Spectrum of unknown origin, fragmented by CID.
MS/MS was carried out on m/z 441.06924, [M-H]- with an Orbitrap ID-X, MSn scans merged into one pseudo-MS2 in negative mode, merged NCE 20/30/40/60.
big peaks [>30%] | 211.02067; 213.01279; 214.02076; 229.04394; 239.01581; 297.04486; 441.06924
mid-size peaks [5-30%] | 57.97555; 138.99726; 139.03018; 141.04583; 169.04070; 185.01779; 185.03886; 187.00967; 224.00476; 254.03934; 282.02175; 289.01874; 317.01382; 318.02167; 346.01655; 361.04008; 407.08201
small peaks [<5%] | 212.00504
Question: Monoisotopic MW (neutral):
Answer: 442.0769
Question: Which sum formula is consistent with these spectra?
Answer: C20H18N4O4S2
Question: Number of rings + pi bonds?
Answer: 14
Question: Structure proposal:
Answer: CCOC(=O)Cc1csc(NC(=O)c2sc3nc4ccc(OC)cc4cc3c2N)n1
